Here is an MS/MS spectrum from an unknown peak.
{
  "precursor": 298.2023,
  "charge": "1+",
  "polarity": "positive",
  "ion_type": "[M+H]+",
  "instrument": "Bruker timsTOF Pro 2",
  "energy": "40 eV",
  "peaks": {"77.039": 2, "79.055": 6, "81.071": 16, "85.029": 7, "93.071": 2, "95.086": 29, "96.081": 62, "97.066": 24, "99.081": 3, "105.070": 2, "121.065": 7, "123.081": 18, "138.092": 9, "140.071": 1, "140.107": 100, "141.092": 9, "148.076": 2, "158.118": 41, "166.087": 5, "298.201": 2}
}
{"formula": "C16H27NO4", "smiles": "C1CCC(CCC(=O)N2CCCC(CCC(=O)O)C2)OC1", "name": "3-{1-[3-(oxan-2-yl)propanoyl]piperidin-3-yl}propanoic acid"}
